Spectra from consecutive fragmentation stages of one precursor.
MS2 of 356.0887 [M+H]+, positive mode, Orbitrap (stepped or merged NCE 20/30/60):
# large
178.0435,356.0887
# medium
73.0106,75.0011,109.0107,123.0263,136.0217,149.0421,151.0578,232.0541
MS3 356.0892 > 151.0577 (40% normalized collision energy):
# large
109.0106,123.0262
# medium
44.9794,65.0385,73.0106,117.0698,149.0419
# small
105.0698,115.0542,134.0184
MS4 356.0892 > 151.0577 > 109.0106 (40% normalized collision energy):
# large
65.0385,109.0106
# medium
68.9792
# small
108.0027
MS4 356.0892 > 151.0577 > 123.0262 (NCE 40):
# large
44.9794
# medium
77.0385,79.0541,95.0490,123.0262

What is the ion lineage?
C18H18N3OS2+ -(C9H7N3OS)-> C9H11S+ -(C3H6)-> C6H5S+
C18H18N3OS2+ -(C9H7N3OS)-> C9H11S+ -(C2H4)-> C7H7S+
Give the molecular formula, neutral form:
C18H17N3OS2
Tentative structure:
CCC(Sc1ccccc1)C(=O)Nc1nnc(-c2ccccc2)s1
